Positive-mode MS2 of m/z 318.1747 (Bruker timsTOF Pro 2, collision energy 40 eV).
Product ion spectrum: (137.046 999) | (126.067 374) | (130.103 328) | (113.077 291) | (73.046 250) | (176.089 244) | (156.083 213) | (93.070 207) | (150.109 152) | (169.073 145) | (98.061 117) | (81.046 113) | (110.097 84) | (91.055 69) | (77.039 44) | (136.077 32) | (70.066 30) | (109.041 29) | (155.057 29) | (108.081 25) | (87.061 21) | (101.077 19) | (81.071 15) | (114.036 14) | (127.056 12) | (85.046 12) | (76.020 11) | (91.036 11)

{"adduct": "[M+H]+", "formula": "C13H21F2N5O2", "smiles": "COCc1nnc(CNC(=O)N2CC(C)C(F)(F)C(C)C2)[nH]1"}
